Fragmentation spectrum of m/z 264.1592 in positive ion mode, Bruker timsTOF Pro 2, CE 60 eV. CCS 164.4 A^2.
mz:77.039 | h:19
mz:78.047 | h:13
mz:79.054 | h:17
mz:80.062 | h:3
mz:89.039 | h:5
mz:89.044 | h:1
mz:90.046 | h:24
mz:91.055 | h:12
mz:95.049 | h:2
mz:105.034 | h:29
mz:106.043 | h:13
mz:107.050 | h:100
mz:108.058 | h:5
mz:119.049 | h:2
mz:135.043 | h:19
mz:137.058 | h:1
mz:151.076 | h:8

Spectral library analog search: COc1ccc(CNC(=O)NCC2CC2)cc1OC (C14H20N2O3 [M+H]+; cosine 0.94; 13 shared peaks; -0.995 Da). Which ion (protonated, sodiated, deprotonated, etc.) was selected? [M+H]+. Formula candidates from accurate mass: C13H23F2NS (0.0 ppm), C15H21NO3 (-0.8 ppm), C8H21N7OS (-3.4 ppm), C12H22FNO4 (-5.2 ppm); 9 CHNOPSFCl formulas within 10 ppm. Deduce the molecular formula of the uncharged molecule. C15H21NO3. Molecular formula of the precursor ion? C15H22NO3+. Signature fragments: 107.050 = hydroxybenzyl, 91.055 = benzyl/tropylium, 77.039 = phenyl. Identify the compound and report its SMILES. COc1ccc(CNC(=O)C2CC2(C)C)cc1OC.
